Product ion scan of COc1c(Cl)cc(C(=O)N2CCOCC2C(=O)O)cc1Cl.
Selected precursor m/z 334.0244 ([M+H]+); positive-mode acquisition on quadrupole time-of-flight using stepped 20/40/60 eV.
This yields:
ABUNDANT, > 30 %: [202.967]
LESS ABUNDANT, 5–30 %: [111.000	144.961	159.948]
LOW ABUNDANCE, ≤ 5 %: [108.984	112.008	172.967	187.943]
